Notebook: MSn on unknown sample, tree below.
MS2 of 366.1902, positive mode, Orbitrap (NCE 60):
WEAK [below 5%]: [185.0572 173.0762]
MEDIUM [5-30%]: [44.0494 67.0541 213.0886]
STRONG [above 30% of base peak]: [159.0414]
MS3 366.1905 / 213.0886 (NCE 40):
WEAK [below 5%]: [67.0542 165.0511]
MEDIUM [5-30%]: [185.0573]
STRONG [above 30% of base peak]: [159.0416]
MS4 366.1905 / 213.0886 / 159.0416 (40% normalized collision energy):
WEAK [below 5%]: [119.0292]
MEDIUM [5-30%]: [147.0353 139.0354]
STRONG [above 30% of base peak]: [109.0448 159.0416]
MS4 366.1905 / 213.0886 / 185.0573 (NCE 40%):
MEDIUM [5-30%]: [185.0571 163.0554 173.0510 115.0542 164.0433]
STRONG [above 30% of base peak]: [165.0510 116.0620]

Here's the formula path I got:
C18H23F3N5+, minus C6H11N5 gives C12H12F3+, minus C4H6 gives C8H6F3+
C18H23F3N5+, minus C6H11N5 gives C12H12F3+, minus C2H4 gives C10H8F3+
Adduct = [M+H]+
Formula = C18H22F3N5
Smiles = CC(NC1CCCC1c1cccc(C(F)(F)F)c1)c1nnnn1C1CC1
